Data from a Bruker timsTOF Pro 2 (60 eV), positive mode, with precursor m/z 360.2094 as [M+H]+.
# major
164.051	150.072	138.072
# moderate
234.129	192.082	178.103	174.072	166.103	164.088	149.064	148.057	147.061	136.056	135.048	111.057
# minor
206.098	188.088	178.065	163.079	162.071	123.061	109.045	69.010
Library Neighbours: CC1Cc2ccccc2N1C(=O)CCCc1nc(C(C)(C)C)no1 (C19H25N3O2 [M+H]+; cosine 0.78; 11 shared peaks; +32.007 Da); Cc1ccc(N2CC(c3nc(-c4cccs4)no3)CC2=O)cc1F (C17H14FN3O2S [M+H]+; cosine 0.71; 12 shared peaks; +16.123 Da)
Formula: C20H26FN3O2
Fragments: 164.051 C9H7FNO+; 150.072 C9H9FN+; 138.072 C8H9FN+
Rdbe: 9
Groups: amide; benzene ring; aryl fluoride
Smiles: Cc1ccc(F)c2c1N(C(=O)CCCc1nc(C(C)(C)C)no1)CCC2
